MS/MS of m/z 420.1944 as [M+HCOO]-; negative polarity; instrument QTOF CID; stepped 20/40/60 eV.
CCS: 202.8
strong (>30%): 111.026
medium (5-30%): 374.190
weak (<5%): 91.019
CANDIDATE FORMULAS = C20H26FN3O3 (+1.0 ppm), C11H31FN7O2PS (-5.2 ppm), C16H32ClF2NO4 (-6.9 ppm); 61 CHNOPSFCl formulas within 10 ppm
FORMULA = C20H26FN3O3
SMILES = CC(CNC(=O)C1CCOC1c1ccnn1C(C)C)Oc1ccccc1F
